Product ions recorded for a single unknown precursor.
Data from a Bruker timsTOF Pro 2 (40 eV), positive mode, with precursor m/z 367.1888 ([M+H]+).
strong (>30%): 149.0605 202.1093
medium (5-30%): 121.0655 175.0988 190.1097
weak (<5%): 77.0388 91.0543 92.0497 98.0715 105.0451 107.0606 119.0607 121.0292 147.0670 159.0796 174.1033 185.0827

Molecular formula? C19H22N6O2
Proposed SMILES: CCOc1cccc(C(=O)N2Cc3c[nH]nc3C(c3nnc(CC)[nH]3)C2)c1
Name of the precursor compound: 3-[5-(3-ethoxybenzoyl)-2H,4H,5H,6H,7H-pyrazolo[4,3-c]pyridin-7-yl]-5-ethyl-4H-1,2,4-triazole
